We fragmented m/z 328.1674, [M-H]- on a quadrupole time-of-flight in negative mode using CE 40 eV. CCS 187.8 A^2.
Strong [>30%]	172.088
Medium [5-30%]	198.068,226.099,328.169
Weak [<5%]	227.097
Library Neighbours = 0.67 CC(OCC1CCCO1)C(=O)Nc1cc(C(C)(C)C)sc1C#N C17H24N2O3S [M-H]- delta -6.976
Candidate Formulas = C18H23N3O3 (+2.2 ppm), C12H24N7O2P (+5.4 ppm), C13H29FNO5P (-6.3 ppm), C11H20FN9O2 (+6.9 ppm), C13H29F2N3S2 (-7.4 ppm); 36 CHNOPSFCl formulas within 10 ppm
Formula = C18H23N3O3
Fragments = 226.099 C13H12N3O-; 198.068 C11H8N3O-; 172.088 C10H10N3-
Groups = amide, benzene ring, pyrazole
Smiles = Cc1ccccc1-c1cc(NC(=O)C(C)OCC2CCCO2)[nH]n1
Name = N-[3-(2-methylphenyl)-1H-pyrazol-5-yl]-2-[(oxolan-2-yl)methoxy]propanamide
